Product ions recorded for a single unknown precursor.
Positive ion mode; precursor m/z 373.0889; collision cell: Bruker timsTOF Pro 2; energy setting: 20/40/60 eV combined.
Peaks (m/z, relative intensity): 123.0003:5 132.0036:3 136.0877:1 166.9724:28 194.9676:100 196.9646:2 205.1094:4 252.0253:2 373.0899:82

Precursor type [M+H]+; M(neutral) = 373.0889 - 1.0073 = 372.0816 Da.
Formula: C18H17ClN4OS, +1.2 ppm, RDBE 12 (one of 159 candidates at 10 ppm).
Given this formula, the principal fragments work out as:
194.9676 C9H4ClOS+, loss of C9H14N4
166.9724 C8H4ClS+, loss of C10H14N4O
The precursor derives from 1-(3-chloro-1-benzothiophene-2-carbonyl)-4-(pyridazin-3-yl)-1,4-diazepane (C18H17ClN4OS), SMILES O=C(c1sc2ccccc2c1Cl)N1CCCN(c2cccnn2)CC1.
